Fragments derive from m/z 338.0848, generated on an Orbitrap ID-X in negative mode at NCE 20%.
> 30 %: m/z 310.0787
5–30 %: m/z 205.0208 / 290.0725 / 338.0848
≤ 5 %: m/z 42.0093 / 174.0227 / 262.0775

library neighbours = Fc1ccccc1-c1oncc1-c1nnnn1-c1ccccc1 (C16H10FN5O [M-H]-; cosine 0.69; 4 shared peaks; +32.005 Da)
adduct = [M-H]-
neutral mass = 339.0932
candidate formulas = C13H18N5O2PS (+0.6 ppm), C10H19FN5O3PS (-2.8 ppm), C17H11F2N5O (-3.2 ppm), C10H16F2N5O4P (+3.8 ppm); 39 CHNOPSFCl formulas within 5 ppm
formula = C17H11F2N5O
smiles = Cc1ccc(-n2nnnc2-c2cnoc2-c2ccc(F)cc2F)cc1
name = 5-[5-(2,4-difluorophenyl)-4-isoxazolyl]-1-(4-methylphenyl)-1H-tetraazole
